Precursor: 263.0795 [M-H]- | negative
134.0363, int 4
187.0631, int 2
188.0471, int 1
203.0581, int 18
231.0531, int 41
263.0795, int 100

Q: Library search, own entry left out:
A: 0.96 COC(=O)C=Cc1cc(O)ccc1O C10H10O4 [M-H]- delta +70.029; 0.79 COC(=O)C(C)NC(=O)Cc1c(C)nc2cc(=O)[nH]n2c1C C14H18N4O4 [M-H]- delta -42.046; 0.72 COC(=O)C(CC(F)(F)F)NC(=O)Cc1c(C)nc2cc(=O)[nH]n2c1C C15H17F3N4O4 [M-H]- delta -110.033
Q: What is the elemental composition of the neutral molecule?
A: C11H12N4O4
Q: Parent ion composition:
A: C11H11N4O4-
Q: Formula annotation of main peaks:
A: 231.0531 C10H7N4O3-, 203.0581 C9H7N4O2-, 134.0363 C6H4N3O-
Q: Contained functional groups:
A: ester, amide, methoxy, pyridine, imidazole
Q: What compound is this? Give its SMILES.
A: N(C(=O)c1ccc2[nH]c(=O)[nH]c2n1)C(C)C(=O)OC
Q: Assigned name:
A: methyl (2S)-2-({2-oxo-1H,2H,3H-imidazo[4,5-b]pyridin-5-yl}formamido)propanoate
Q: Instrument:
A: Orbitrap ID-X
Q: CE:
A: NCE 20
